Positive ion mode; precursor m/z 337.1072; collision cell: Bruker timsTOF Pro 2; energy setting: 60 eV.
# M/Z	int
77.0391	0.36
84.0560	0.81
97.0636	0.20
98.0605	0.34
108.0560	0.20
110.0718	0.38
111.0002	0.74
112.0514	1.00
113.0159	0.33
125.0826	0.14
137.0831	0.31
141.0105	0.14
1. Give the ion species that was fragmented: [M+H]+
2. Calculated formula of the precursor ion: C15H18ClN4O3+
3. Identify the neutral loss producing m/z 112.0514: C11H12ClNO2
4. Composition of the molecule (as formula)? C15H17ClN4O3
5. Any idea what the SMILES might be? Cn1cnnc1C1CN(C(=O)COc2ccccc2Cl)CCO1
